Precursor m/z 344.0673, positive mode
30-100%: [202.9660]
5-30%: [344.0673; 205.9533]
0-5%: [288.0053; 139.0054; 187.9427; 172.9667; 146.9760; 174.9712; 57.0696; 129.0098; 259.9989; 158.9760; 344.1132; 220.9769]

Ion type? [M+H]+. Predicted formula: C13H15Cl2N5O2. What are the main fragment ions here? 288.0053 C9H8Cl2N5O2+; 202.9660 C8H5Cl2O2+. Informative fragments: 57.0696 = butyl cation. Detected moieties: amide, methoxy, benzene ring, aryl chloride. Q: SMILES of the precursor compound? CCCCn1nnc(NC(=O)c2cc(Cl)cc(Cl)c2OC)n1. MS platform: Orbitrap ID-X. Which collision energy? merged NCE 20/30/60.
